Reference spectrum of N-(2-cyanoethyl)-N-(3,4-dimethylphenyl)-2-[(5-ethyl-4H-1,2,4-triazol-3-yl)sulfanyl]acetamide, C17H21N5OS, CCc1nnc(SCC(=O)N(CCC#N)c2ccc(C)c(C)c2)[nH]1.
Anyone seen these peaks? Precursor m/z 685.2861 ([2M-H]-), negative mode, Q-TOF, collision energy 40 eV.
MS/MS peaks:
142.044  16 | 168.020  11 | 168.023  19 | 168.031  13 | 289.112  100 | 342.140  13
